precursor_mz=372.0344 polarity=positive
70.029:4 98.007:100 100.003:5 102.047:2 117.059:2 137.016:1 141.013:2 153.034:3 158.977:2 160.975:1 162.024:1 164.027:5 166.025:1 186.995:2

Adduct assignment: [M+H]+
Formulas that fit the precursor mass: C15H15Cl2N3O2S (+2.5 ppm), C21H9NO4S (+5.1 ppm), C11H13ClF2N3O5P (+5.9 ppm), C9H20Cl2NO8P (-8.7 ppm); 160 CHNOPSFCl formulas within 10 ppm
Based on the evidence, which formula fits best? C15H15Cl2N3O2S
Major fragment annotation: 164.027 C9H7ClN+; 98.007 C4H4NS+; 70.029 C3H4NO+
Which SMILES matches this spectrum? O=C(NCc1nccs1)N1CCOC(c2ccc(Cl)c(Cl)c2)C1
What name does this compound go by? 2-(3,4-dichlorophenyl)-N-[(1,3-thiazol-2-yl)methyl]morpholine-4-carboxamide
Which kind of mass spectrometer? Bruker timsTOF Pro 2
Which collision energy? 60 eV
CCS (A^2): 178.6
